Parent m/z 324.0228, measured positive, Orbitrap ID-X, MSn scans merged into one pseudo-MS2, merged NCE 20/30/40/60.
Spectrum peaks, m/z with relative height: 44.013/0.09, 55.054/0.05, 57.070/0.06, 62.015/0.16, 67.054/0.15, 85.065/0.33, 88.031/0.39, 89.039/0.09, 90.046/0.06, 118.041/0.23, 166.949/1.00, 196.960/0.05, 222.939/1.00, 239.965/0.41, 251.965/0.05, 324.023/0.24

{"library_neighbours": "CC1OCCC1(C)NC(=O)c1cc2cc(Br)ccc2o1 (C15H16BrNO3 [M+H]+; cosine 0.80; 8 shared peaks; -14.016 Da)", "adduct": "[M+H]+", "formula": "C14H14BrNO3", "smiles": "O=C(NCC1CCCO1)c1cc2cc(Br)ccc2o1"}
